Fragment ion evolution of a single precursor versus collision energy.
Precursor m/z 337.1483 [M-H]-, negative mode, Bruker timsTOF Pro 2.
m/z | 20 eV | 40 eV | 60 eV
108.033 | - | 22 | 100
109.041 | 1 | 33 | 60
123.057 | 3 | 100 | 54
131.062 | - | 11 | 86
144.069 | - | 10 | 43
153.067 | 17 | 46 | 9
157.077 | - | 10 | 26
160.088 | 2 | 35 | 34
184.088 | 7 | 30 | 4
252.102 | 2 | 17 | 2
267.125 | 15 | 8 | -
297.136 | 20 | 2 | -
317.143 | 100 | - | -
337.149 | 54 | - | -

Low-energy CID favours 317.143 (C16H18FN4O2-), whereas high-energy CID favours 108.033 (C5H4N2O-).
Q: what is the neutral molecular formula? C16H20F2N4O2
Resolved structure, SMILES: FC(F)CN1CCOCC1C(=O)NCc1nc2cc(C)ccc2[nH]1
